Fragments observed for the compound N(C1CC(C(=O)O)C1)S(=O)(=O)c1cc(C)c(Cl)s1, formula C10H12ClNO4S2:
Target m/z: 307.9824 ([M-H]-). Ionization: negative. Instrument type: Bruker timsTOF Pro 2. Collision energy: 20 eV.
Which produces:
> 30 %:
130.972 [C5H4ClS-] 194.935 [C5H4ClO2S2-]
5–30 %:
209.945 [C5H5ClNO2S2-] 263.992 [C9H11ClNO2S2-] 307.982 [C10H11ClNO4S2-]
Collision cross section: 180.8
